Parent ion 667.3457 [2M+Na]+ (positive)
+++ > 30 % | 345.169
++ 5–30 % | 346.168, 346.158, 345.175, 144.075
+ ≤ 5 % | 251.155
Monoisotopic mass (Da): 322.1794
Determine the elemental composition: C19H22N4O
Predicted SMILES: Cc1ncc(C(=O)NC2CN(C)Cc3ccccc32)c(C2CC2)n1
Instrument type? Bruker timsTOF Pro 2
Collision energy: 40 eV
CCS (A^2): 261.0
